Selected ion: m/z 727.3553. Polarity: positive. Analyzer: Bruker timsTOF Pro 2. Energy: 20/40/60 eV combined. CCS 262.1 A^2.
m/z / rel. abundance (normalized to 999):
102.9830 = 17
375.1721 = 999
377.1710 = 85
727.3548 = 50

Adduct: [2M+Na]+
Formula: C18H28N2O3S
Precursor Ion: C36H56N4NaO6S2+
Rdbe: 6
Smiles: CS(=O)(=O)C1(c2noc(C3CCCC4CCCCC43)n2)CCCC1
